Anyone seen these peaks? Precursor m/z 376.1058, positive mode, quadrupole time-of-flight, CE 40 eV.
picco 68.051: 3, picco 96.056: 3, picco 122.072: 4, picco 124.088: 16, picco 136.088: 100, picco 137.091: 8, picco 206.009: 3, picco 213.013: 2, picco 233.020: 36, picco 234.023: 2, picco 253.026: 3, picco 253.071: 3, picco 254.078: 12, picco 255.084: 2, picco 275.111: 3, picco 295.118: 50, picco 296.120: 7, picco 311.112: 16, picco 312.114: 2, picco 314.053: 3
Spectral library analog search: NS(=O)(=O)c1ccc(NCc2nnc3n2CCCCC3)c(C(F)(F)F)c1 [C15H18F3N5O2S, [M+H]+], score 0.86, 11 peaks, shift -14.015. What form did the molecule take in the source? [M+H]+. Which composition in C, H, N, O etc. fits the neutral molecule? C14H16F3N5O2S. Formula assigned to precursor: C14H17F3N5O2S+. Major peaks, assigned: 295.118 C14H14F3N4+, 253.071 C11H8F3N4+, 253.026 C8H8F3N2O2S+. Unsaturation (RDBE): 8. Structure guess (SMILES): Cc1nnc(CNc2ccc(S(N)(=O)=O)cc2C(F)(F)F)n1C1CC1.
